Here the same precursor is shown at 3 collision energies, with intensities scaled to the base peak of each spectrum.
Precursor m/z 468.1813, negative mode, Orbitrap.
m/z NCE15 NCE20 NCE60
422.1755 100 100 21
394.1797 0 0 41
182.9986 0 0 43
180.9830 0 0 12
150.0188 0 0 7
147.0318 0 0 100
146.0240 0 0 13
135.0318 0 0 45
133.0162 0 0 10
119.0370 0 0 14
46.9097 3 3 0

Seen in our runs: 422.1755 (C20H28N3O5S-) tops the low-energy scan, 147.0318 (C8H5NO2-) tops the high-energy scan.
adduct	[M+HCOO]-
fragments	422.1755 C20H28N3O5S-, 394.1797 C19H28N3O4S-, 147.0318 C8H5NO2-, 135.0318 C7H5NO2-, 133.0162 C7H3NO2-, 119.0370 C7H5NO-
formula	C20H29N3O5S
smiles	CCCN(CCC)C(=O)C1CCN(S(=O)(=O)c2ccc3c(c2)NC(=O)CO3)CC1
